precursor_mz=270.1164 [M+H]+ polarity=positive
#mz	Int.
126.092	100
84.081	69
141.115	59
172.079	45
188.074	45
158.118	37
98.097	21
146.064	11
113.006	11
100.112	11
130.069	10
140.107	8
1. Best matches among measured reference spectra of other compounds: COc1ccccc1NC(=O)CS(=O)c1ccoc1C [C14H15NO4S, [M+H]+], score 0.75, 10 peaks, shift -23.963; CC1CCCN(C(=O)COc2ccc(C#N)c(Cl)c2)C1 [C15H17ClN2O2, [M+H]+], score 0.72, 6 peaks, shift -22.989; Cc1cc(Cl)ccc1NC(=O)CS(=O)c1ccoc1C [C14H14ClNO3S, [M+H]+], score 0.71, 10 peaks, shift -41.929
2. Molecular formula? C13H19NO3S
3. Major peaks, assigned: 188.074 C8H14NO2S+; 172.079 C8H14NOS+; 141.115 C8H15NO+; 126.092 C7H12NO+; 84.081 C5H10N+
4. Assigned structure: Cc1occc1S(=O)CC(=O)N1CCC(C)CC1
5. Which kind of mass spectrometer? Bruker timsTOF Pro 2
6. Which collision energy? stepped 20/40/60 eV
7. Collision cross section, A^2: 158.7
